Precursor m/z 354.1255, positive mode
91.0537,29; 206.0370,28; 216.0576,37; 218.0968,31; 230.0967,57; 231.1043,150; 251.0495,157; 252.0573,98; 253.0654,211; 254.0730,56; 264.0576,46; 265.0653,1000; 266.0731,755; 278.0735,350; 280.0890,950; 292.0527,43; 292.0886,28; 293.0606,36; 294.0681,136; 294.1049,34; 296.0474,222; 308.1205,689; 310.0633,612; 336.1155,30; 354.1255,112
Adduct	[M+H]+
Formula	C21H20ClNO2
Fragments	310.0633 C18H13ClNO2+, 308.1205 C20H19ClN+, 296.0474 C17H11ClNO2+, 294.0681 C18H13ClNO+, 280.0890 C18H15ClN+, 278.0735 C18H13ClN+, 266.0731 C17H13ClN+, 231.1043 C17H13N+
Smiles	CCCC(C(=O)O)c1c(C)nc2ccc(Cl)cc2c1-c1ccccc1
Name	HIV-1 integrase inhibitor 2
Instrument	Orbitrap ID-X
Collision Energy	NCE 60
